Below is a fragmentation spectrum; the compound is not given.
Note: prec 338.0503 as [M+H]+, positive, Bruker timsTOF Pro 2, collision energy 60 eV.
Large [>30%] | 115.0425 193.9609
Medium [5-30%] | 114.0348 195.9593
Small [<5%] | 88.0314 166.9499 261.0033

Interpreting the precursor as [M+H]+ gives M = 338.0503 - 1.0073, i.e. 337.0430 Da.
Elemental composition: C14H16BrN3O2, +1.3 ppm, RDBE 8.
What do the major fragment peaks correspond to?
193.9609 C8H5BrN+, loss of C6H12N2O2
115.0425 C8H5N+, loss of C6H12BrN2O2
114.0348 C8H4N+, loss of C6H13BrN2O2
It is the C14H16BrN3O2 compound drawn as COC1CC(C(N)=O)N(Cc2cc(C#N)ccc2Br)C1.
